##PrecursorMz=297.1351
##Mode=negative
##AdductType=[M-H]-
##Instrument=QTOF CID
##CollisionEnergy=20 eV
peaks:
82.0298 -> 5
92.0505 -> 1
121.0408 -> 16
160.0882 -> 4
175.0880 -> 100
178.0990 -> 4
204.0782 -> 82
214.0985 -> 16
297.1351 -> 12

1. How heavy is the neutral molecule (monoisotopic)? 298.1430
2. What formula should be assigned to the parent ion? C16H17N4O2-
3. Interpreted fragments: 204.0782 C10H10N3O2-; 178.0990 C9H12N3O-; 175.0880 C10H11N2O-; 121.0408 C6H5N2O-; 82.0298 C4H4NO-
4. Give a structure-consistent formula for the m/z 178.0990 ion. C9H12N3O-
5. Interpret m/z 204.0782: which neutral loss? C6H7N
6. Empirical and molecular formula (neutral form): C16H18N4O2
7. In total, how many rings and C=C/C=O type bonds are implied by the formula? 10
8. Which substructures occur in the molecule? amide, lactam, benzene ring, piperazine, pyrazole
9. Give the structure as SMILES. Cc1cc(CC(=O)N2CCN(c3ccccc3)C(=O)C2)n[nH]1
